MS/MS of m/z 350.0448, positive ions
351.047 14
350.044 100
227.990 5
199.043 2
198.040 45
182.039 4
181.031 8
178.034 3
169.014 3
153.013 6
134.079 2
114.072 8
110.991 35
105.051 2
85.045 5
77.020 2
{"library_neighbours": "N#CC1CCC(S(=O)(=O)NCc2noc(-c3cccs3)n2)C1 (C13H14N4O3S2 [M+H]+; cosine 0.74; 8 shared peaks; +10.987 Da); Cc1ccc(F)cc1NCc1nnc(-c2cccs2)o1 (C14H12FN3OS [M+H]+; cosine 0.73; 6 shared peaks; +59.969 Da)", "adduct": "[M+H]+", "formula": "C12H13F2N3O3S2", "smiles": "O=S(=O)(CCC1CC1(F)F)NCc1noc(-c2cccs2)n1", "name": "2-(2,2-difluorocyclopropyl)-N-{[5-(thiophen-2-yl)-1,2,4-oxadiazol-3-yl]methyl}ethane-1-sulfonamide", "instrument": "Bruker timsTOF Pro 2", "collision_energy": "20 eV", "ccs": "171.6"}
